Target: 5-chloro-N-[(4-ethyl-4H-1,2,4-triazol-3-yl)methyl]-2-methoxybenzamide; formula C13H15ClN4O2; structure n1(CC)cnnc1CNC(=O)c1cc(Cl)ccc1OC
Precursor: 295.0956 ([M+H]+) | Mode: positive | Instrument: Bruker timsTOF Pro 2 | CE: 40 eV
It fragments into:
```text
77.0387 <5> "C6H5+"
110.0722 <5> "C5H8N3+"
111.0003 <16> "C6H4Cl+"
113.0162 <3> "C6H6Cl+"
125.9875 <10>
153.9828 <6>
169.0058 <100> "C8H6ClO2+"
```
CCS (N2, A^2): 169.7
